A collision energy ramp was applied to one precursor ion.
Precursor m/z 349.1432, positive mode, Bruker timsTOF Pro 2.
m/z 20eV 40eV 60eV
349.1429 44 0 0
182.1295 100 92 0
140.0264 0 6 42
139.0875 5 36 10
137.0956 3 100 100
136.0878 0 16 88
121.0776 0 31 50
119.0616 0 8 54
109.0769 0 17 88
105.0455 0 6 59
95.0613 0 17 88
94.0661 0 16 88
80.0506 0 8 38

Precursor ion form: [M+H]+
Formula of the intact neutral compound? C17H21ClN4O2
What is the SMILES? Cc1cccc(NC(=O)N2CCOC(C)(c3cnn(C)c3)C2)c1Cl
Name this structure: N-(2-chloro-3-methylphenyl)-2-methyl-2-(1-methyl-1H-pyrazol-4-yl)morpholine-4-carboxamide
